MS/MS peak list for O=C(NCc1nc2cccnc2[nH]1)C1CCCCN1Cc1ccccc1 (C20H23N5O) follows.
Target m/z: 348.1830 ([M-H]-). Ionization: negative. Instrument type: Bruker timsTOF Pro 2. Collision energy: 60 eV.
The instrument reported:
m/z 131.049, height 100, annotation C9H7O-
m/z 118.041, height 94, annotation C6H4N3-
m/z 147.068, height 92, annotation C7H7N4-
m/z 145.052, height 16, annotation C7H5N4-
m/z 91.031, height 3
CCS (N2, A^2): 188.2
